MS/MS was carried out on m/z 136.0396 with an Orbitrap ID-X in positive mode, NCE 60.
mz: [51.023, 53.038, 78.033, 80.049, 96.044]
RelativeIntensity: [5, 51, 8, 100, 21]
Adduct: [M+H-H2O]+
Neutral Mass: 153.0426
Precursor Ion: C7H6NO2+
Fragments: 96.044 C5H6NO+, 80.049 C5H6N+, 78.033 C5H4N+
Formula: C7H7NO3
Rdbe: 5
Groups: carboxylic acid; pyridine
Smiles: O=C(O)Cn1ccccc1=O
